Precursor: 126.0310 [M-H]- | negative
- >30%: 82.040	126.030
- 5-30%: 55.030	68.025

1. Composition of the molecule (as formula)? C4H5N3O2
2. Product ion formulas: 82.040 C3H4N3-; 68.025 C2H2N3-
3. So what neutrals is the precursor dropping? CO2 (carbon dioxide) to 82.040
4. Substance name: Azole-TP 1,2,4 triazole acetic acid
5. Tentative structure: O=C(O)Cn1cncn1
6. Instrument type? Orbitrap ID-X
7. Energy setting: NCE 15%
